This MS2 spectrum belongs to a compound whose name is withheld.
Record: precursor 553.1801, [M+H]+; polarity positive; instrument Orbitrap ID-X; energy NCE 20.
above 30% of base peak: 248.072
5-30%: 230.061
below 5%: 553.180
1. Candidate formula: C30H22F2N6O3
2. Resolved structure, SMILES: Cc1ccc(C(=O)Nc2ccc(Oc3cc4cnn(C)c4cc3-c3cn[nH]c3)c(F)c2)c(=O)n1-c1ccc(F)cc1
3. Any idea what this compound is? Merestinib
